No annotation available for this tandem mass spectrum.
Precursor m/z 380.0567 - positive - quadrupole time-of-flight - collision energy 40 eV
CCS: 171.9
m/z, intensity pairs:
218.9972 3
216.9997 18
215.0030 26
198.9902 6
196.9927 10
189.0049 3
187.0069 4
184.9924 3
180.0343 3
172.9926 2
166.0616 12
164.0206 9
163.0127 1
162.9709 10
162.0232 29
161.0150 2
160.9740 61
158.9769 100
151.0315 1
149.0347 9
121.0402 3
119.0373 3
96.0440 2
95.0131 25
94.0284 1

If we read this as [M+H]+, the neutral should be 380.0567 - 1.0073 = 379.0494 Da.
Of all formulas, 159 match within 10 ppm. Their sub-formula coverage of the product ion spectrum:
C17H15Cl2N3O3 +1.0 ppm, 100%
C16H15ClN3O4P +1.5 ppm, 100%
C14H16Cl2FN3O4 -2.0 ppm, 100%
Parsimony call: C17H15Cl2N3O3 (+1.0 ppm, RDBE 11) beats C16H15ClN3O4P, which covers the fragments equally but needs more heteroatom kinds.
How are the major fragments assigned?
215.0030 C10H9Cl2O+, loss of C7H7N3O2
196.9927 C10H7Cl2+, loss of C7H9N3O3
187.0069 C9H9Cl2+, loss of C8H7N3O3
166.0616 C7H8N3O2+, loss of C10H8Cl2O
162.0232 C10H7Cl+, loss of C7H9ClN3O3
158.9769 C7H5Cl2+, loss of C10H11N3O3
149.0347 C7H5N2O2+, loss of C10H11Cl2NO
121.0402 C6H5N2O+, loss of C11H11Cl2NO2
Cleaved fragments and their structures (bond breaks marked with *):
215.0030 *C(=O)CCCc1ccc(Cl)c(Cl)c1
187.0069 *CCCc1ccc(Cl)c(Cl)c1
166.0616 *NCc1noc(-c2ccco2)n1
158.9769 *Cc1ccc(Cl)c(Cl)c1
These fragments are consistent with 4-(3,4-dichlorophenyl)-N-{[5-(furan-2-yl)-1,2,4-oxadiazol-3-yl]methyl}butanamide, C17H15Cl2N3O3 (c1ccoc1-c1nc(CNC(=O)CCCc2ccc(Cl)c(Cl)c2)no1).
